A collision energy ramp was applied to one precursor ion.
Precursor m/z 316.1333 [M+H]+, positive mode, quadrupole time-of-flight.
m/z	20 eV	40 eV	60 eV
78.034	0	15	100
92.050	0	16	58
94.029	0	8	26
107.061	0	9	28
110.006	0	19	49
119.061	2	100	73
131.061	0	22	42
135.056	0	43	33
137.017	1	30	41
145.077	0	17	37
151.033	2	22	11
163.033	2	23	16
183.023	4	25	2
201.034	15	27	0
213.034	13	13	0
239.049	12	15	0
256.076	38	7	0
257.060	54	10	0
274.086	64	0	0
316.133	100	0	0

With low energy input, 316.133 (C13H22N3O4S+) is the prominent product ion; with high energy input, 78.034 (C5H4N+) is.
Formula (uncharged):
C13H21N3O4S
Q: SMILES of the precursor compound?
CC(C)OCC1CN(c2ncccc2S(N)(=O)=O)CCO1
Proper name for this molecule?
2-{2-[(propan-2-yloxy)methyl]morpholin-4-yl}pyridine-3-sulfonamide
